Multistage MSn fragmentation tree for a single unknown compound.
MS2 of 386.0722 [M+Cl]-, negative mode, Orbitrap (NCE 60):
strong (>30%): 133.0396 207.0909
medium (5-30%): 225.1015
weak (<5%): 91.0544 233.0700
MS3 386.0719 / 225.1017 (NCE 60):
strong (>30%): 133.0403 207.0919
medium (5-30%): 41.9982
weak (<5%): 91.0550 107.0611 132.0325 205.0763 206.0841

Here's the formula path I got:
C19H17ClN3O2S-, minus C5H4ClNOS gives C14H13N2O-
Q: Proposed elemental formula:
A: C19H17N3O2S
Q: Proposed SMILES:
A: Cc1ccccc1C(=O)Nc1ccccc1NC(=O)Nc1cccs1
